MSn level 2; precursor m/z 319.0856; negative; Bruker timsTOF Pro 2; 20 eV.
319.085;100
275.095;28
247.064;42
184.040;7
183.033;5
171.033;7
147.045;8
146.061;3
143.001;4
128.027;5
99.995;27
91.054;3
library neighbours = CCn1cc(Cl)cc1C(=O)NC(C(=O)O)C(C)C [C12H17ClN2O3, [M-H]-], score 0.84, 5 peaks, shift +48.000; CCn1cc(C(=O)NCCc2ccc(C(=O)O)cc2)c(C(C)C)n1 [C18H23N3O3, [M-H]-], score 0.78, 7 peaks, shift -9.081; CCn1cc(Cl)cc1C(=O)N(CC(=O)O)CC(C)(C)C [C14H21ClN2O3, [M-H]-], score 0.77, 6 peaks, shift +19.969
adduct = [M-H]-
formula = C16H17ClN2O3
smiles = CCn1cc(Cl)cc1C(=O)NC(Cc1ccccc1)C(=O)O
